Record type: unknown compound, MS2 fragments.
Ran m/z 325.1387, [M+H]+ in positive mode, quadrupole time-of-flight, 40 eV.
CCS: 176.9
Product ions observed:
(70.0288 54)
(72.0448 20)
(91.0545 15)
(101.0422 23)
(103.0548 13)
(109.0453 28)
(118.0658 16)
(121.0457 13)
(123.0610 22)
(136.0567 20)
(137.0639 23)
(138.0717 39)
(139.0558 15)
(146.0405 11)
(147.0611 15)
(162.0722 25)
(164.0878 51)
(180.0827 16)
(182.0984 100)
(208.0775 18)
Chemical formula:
C16H21FN2O2S
What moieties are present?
urea; thioether; benzene ring; morpholine; aryl fluoride
Proposed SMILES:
O=C(NC1CCSCC1)N1CCOC(c2ccccc2F)C1
